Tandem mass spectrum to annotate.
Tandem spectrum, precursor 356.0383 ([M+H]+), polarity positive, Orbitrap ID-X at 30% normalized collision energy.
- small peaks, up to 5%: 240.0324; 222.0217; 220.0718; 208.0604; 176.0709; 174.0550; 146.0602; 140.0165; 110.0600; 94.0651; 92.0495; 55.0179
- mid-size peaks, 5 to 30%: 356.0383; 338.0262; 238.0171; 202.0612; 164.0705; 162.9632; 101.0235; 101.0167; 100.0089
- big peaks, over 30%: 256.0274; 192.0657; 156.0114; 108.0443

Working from [M+H]+: M = 356.0383 - 1.0073 = 355.0310 Da.
Got 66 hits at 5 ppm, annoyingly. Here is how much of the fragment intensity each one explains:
C9H12F2N5O4PS -1.5 ppm, 97%
C12H11FN5O3PS +1.7 ppm, 96%
C13H13N3O5S2 +3.8 ppm, 100%
Under C13H13N3O5S2, m/z 338.0262 reads as C13H12N3O4S2+; under C9H12F2N5O4PS it has no valid formula.
Formula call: C13H13N3O5S2 | +3.8 ppm | RDBE 9
With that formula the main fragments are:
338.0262 C13H12N3O4S2+, loss of water (H2O)
256.0274 C10H10NO5S+, loss of C3H4N2S
238.0171 C10H8NO4S+, loss of C3H6N2OS
192.0657 C10H10NO3+, loss of C3H4N2O2S2
162.9632 C3H3N2O2S2+, loss of C10H11NO3
156.0114 C6H6NO2S+, loss of C7H8N2O3S
101.0235 C4H5O3+, loss of C9H9N3O2S2
101.0167 C3H5N2S+, loss of C10H9NO5S
100.0089 C3H4N2S+, loss of C10H10NO5S
Annotation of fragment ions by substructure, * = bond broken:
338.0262 *C(=O)CCC(=O)Nc1ccc(S(=O)(=O)Nc2nccs2)cc1
256.0274 *S(=O)(=O)c1ccc(NC(=O)CCC(=O)O)cc1
238.0171 *C(=O)CCC(=O)Nc1ccc(S(*)(=O)=O)cc1
192.0657 *c1ccc(NC(=O)CCC(=O)O)cc1
Final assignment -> succinylsulfathiazole, C13H13N3O5S2, O=C(O)CCC(=O)Nc1ccc(S(=O)(=O)Nc2nccs2)cc1
